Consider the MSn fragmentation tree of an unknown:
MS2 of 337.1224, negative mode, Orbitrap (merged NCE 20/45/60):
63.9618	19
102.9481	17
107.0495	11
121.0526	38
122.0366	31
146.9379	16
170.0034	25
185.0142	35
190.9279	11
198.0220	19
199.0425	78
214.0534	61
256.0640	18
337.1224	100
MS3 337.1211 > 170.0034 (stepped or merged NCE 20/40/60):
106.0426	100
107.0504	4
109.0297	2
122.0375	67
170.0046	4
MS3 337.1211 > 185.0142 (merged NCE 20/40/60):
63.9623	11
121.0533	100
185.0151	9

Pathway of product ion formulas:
C16H21N2O4S- -(C9H15N2O)-> C7H6O3S-
C16H21N2O4S- -(C9H14NO)-> C7H7NO3S-
By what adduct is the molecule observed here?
[M-H]-
Molecular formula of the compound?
C16H22N2O4S
Propose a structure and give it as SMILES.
CCOc1ccc(S(=O)(=O)NCC(O)c2cccn2C)cc1C
